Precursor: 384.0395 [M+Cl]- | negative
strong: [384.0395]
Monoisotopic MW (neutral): 349.0708
Molecular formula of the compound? C13H14F3N3O3S
Instrument: Orbitrap ID-X
Which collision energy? NCE 15
